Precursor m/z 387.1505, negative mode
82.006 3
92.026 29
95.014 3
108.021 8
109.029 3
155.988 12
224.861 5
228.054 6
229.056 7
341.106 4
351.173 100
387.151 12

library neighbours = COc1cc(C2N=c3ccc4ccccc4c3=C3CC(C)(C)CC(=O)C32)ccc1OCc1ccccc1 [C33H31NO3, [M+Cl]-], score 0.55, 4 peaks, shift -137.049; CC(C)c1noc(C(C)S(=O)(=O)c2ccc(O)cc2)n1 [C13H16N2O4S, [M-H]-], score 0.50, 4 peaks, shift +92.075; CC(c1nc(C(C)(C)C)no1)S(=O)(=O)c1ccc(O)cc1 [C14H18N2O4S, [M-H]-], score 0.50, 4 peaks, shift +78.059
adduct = [M+Cl]-
formula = C18H28N2O3S
precursor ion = C18H28ClN2O3S-
groups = phenol; tertiary amine; sulfonamide; benzene ring; piperidine; pyrrolidine
smiles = CC1CCN(CCC2CCCN2S(=O)(=O)c2cccc(O)c2)CC1
instrument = Orbitrap ID-X
collision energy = NCE 15/20/60 merged
